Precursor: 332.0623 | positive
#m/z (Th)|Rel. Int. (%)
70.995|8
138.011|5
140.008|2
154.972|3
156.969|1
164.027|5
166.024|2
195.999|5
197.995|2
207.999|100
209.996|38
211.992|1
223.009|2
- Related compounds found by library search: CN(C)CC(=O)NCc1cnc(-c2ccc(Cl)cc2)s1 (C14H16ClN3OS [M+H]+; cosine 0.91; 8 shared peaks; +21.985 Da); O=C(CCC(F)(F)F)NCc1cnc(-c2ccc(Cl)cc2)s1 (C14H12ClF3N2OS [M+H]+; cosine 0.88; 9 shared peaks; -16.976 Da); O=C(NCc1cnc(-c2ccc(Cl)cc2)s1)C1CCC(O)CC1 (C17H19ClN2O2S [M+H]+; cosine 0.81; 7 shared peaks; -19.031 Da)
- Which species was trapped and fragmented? [M+H]+
- Suggest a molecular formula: C16H14ClN3OS
- Note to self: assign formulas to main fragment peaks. 207.999 C10H7ClNS+, 195.999 C9H7ClNS+
- Structure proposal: N#CC1(CC(=O)NCc2cnc(-c3ccc(Cl)cc3)s2)CC1
- Which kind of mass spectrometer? Bruker timsTOF Pro 2
- CE: 40 eV
- Collision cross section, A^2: 176.1
